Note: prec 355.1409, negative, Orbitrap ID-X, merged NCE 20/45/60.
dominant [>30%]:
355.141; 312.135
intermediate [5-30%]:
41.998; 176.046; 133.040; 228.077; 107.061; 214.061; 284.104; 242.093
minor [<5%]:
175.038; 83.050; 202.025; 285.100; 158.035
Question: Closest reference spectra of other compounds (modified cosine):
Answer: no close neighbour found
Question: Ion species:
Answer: [M-H]-
Question: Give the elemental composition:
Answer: C18H20N4O4
Question: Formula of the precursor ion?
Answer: C18H19N4O4-
Question: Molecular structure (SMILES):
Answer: Cc1cc(C(=O)NC2C3CCOC3C23CCC3)nc2[nH]c(=O)[nH]c(=O)c12
